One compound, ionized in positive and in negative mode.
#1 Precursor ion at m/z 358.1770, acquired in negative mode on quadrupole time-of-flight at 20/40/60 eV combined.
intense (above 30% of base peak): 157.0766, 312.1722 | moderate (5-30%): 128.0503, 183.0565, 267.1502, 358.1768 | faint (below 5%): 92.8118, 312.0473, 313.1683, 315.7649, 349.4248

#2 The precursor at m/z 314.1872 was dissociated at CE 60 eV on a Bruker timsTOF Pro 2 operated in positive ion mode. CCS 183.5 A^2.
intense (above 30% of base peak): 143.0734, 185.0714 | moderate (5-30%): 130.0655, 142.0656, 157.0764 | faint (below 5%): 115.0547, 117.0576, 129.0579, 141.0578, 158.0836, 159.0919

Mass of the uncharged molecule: 313.1788 from 358.1770 as [M+HCOO]-, 313.1799 from 314.1872 as [M+H]+.
Q: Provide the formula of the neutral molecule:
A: C18H23N3O2
Q: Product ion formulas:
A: from the [M+H]+ precursor, 185.0714 C11H9N2O+; 157.0764 C10H9N2+; 143.0734 C10H9N+; 142.0656 C10H8N+; 130.0655 C9H8N+
Q: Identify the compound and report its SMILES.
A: c1cc2ncccc2cc1CNC(=O)NC(CC)C1CCCO1
